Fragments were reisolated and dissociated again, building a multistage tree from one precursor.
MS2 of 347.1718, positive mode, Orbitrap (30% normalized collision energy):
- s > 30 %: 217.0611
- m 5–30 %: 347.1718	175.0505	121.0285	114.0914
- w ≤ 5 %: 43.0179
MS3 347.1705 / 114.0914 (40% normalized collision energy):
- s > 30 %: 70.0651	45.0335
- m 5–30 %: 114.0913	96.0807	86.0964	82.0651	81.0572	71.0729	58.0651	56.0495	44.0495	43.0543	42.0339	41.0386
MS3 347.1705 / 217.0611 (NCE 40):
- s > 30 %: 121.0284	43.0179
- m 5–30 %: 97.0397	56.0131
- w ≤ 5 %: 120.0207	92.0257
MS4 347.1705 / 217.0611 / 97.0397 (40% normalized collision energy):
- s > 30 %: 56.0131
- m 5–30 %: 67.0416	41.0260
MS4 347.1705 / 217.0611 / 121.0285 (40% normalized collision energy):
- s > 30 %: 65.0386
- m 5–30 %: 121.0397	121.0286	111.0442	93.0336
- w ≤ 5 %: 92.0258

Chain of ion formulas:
C17H23N4O4+, minus C11H11N3O3 gives C6H12NO+
C17H23N4O4+, minus C6H14N2O gives C11H9N2O3+, minus C7H4O2 gives C4H5N2O+
C17H23N4O4+, minus C6H14N2O gives C11H9N2O3+, minus C4H4N2O gives C7H5O2+
adduct: [M+H]+
formula: C17H22N4O4
smiles: Cc1nc(COc2ccccc2C(=O)NCC2CN(C)CCO2)no1
